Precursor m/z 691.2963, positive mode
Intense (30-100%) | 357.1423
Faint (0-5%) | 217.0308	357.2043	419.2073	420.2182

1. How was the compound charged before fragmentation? [2M+Na]+
2. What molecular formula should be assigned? C17H22N2O5
3. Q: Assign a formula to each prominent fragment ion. 357.1423 C17H22N2NaO5+
4. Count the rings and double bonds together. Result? 8
5. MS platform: Bruker timsTOF Pro 2
6. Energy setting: 60 eV
7. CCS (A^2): 246.2
